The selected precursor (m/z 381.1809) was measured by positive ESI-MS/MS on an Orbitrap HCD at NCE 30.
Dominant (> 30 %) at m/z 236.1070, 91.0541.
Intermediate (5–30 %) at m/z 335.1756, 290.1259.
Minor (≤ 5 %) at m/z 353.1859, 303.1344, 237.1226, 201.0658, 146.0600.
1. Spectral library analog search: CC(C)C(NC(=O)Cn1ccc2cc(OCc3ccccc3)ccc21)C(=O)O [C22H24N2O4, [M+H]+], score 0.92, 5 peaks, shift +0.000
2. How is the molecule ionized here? [M+H]+
3. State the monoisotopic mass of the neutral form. 380.1736
4. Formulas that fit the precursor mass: C22H24N2O4 (0.0 ppm), C17H25ClN6O2 (+2.3 ppm), C19H25FN2O5 (-3.0 ppm), C10H27F2N6O5P (-3.3 ppm), C14H29Cl2F3N4 (+3.9 ppm); 44 CHNOPSFCl formulas within 5 ppm
5. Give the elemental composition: C22H24N2O4
6. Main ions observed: 335.1756 C21H23N2O2+, 290.1259 C15H18N2O4+, 236.1070 C16H14NO+, 91.0541 C7H7+
7. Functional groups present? carboxylic acid; amide; benzene ring; indole
8. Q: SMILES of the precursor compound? CC(C)C(NC(=O)Cn1ccc2ccc(OCc3ccccc3)cc21)C(=O)O
